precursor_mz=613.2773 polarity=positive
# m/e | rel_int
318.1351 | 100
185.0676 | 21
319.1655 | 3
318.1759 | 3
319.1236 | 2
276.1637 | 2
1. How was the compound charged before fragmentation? [2M+Na]+
2. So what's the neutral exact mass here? 295.1433
3. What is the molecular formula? C16H17N5O
4. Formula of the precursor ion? C32H34N10NaO2+
5. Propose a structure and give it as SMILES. Cc1ccc(C#N)c(NCCC(=O)NCc2ccccn2)n1
6. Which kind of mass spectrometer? Bruker timsTOF Pro 2
7. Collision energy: 60 eV
8. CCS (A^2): 240.5
